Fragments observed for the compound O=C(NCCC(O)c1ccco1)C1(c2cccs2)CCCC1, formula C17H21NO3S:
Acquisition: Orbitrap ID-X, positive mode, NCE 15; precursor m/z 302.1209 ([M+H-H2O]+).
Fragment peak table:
62.0183  5%
79.0540  2% <C6H7+>
107.0489  95% <C7H7O+>
151.0575  100% <C9H11S+>
208.0791  95% <C11H14NOS+>
234.0947  5% <C13H16NOS+>
302.1209  40% <C17H20NO2S+>
